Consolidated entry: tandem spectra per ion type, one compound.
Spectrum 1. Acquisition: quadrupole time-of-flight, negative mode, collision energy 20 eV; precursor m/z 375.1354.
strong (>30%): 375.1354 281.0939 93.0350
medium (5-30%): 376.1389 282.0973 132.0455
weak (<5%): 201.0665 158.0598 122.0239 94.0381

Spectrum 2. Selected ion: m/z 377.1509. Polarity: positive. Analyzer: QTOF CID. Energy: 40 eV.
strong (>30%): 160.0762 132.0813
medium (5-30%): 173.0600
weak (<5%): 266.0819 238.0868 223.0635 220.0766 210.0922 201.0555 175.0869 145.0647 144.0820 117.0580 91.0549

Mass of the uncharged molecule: 376.1427 from 375.1354 as [M-H]-, 376.1436 from 377.1509 as [M+H]+.
formula	C22H20N2O4
fragments	from the [M+H]+ precursor, 266.0819 C16H12NO3+; 173.0600 C11H9O2+; 160.0762 C10H10NO+; 132.0813 C9H10N+; 117.0580 C8H7N+
smiles	O=C(NCCN1C(=O)Cc2ccccc21)c1occc1COc1ccccc1
name	N-[2-(2-oxo-2,3-dihydro-1H-indol-1-yl)ethyl]-3-(phenoxymethyl)furan-2-carboxamide
